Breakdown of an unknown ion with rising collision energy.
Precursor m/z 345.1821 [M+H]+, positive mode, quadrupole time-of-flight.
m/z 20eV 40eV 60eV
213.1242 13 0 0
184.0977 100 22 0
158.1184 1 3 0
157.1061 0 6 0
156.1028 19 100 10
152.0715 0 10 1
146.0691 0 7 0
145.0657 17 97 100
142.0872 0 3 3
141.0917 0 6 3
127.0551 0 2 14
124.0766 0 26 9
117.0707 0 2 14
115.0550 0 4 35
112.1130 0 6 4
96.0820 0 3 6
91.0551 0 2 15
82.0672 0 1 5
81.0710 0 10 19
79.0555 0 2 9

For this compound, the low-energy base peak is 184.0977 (C9H14NO3+) and the high-energy base peak is 145.0657 (C10H9O+).
fragments	213.1242 C10H17N2O3+; 184.0977 C9H14NO3+; 156.1028 C8H14NO2+; 145.0657 C10H9O+; 127.0551 C10H7+; 124.0766 C7H10NO+; 117.0707 C9H9+; 115.0550 C9H7+
formula	C19H24N2O4
smiles	COC(=O)C1CCN(C(=O)NCc2oc3ccccc3c2C)CC1C
name	methyl 3-methyl-1-{[(3-methyl-1-benzofuran-2-yl)methyl]carbamoyl}piperidine-4-carboxylate
